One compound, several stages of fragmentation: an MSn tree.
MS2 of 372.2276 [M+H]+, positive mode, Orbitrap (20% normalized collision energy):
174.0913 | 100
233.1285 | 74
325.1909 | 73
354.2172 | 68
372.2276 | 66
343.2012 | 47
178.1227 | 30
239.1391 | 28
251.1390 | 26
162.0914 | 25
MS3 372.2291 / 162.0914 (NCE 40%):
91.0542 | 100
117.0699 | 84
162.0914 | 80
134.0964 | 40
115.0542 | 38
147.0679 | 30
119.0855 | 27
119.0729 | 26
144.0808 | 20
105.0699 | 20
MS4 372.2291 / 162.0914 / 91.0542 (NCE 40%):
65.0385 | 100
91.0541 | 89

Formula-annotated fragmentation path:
C21H30N3O3+, minus C11H18N2O2 gives C10H12NO+, minus C3H5NO gives C7H7+
- Which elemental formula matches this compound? C21H29N3O3
- In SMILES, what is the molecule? CC(=O)NCC12CC(C(=O)NCCc3ccccc3)(C1)C1(CCNCC1)O2
